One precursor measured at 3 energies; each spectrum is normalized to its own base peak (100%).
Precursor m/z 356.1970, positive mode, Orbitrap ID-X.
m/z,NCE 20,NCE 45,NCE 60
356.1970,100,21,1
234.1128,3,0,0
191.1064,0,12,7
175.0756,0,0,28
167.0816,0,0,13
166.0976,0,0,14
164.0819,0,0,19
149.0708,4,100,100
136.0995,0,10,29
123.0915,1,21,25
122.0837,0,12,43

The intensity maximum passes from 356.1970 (C20H26N3O3+) at low energy to 149.0708 (C8H9N2O+) at high energy.
Question: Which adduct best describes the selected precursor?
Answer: [M+H]+
Question: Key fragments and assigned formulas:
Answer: 191.1064 C12H15O2+, 175.0756 C11H11O2+, 166.0976 C8H12N3O+, 164.0819 C8H10N3O+, 149.0708 C8H9N2O+, 123.0915 C7H11N2+, 122.0837 C7H10N2+
Question: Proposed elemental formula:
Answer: C20H25N3O3
Question: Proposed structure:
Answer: COc1ccc(C2CCCN2C(=O)c2cnc3n2CCCC3)c(OC)c1
